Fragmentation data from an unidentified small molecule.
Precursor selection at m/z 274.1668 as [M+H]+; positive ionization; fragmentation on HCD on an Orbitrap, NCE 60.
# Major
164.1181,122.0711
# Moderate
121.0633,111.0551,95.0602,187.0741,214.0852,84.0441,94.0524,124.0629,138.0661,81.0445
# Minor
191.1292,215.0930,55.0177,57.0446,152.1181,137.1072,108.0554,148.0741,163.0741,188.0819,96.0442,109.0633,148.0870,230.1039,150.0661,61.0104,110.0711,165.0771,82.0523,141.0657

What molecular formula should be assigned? C14H19N5O. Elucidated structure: Cc1cc(=O)[nH]c(CNc2cc(CC(C)C)ncn2)n1.
